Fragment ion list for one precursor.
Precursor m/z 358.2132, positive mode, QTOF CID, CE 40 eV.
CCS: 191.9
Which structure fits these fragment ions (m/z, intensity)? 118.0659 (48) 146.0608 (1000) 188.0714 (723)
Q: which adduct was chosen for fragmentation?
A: [M+H]+
Q: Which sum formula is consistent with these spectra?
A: C20H27N3O3
Q: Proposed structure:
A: C(C)(C)C(=O)NC1CCCN(C(=O)c2ccc3c(c2)CCN3C(C)=O)C1
